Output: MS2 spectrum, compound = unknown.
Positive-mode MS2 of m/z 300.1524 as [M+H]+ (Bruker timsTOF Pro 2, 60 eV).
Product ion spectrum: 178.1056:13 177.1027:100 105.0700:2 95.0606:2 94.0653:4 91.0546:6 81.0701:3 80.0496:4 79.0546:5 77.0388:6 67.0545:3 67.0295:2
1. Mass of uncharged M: 299.1445
2. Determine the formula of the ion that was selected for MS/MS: C14H20F2N3O2+
3. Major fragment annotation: 177.1027 C10H13N2O+, 81.0701 C6H9+
4. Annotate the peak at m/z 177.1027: C10H13N2O+
5. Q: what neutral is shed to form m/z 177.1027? C4H7F2NO
6. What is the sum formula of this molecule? C14H19F2N3O2
7. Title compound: 1-(3-cyclohexyl-1H-pyrazole-5-carbonyl)-3-(difluoromethyl)azetidin-3-ol
8. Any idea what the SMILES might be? O=C(c1cc(C2CCCCC2)n[nH]1)N1CC(O)(C(F)F)C1
